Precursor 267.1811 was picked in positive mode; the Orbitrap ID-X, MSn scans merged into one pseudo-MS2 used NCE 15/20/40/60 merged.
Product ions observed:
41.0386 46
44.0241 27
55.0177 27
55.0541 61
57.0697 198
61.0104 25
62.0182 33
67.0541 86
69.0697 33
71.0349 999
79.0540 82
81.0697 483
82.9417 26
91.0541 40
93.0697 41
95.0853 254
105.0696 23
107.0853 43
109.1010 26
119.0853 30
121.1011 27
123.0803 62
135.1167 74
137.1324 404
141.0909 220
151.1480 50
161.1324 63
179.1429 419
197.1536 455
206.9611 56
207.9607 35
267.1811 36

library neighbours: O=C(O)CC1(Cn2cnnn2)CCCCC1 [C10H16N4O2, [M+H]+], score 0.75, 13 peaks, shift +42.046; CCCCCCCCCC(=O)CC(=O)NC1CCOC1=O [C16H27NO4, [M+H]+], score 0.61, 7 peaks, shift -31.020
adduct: [M+H]+
candidate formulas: C8H23ClN8 (+1.5 ppm), C13H22N4O2 (-1.7 ppm), C12H26O6 (+3.3 ppm)
formula: C13H22N4O2
smiles: CC(C)(C)C1CCC(CC(=O)O)(n2cnnn2)CC1
